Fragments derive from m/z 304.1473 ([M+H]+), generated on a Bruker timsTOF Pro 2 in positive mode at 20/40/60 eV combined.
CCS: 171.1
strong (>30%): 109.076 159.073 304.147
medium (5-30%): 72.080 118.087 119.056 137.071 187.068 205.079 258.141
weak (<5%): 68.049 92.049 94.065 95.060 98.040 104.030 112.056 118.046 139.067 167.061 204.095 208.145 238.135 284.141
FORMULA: C13H19F2N3O3
SMILES: Cc1nn(C(F)F)c(C)c1CC(=O)NC(C(=O)O)C(C)C
